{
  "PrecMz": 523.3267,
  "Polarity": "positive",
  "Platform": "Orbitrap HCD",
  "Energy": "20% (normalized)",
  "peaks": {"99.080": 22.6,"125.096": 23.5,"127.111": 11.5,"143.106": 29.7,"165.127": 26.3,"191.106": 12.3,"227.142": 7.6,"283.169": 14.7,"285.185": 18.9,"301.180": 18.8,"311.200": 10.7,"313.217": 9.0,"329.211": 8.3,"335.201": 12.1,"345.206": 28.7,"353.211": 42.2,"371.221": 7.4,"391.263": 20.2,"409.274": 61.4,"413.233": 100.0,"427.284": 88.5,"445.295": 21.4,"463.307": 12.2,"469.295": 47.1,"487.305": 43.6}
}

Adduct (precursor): [M+H]+
What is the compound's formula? C29H46O8
What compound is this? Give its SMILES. CC(=O)OC1CC2C(=O)C=C3C(CCC4(C)C(C(C)(O)C(O)CCC(C)(C)O)CCC34O)C2(C)CC1O
Title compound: 3-O-Acetyl-20-hydroxyecdysone
Family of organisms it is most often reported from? Asteraceae
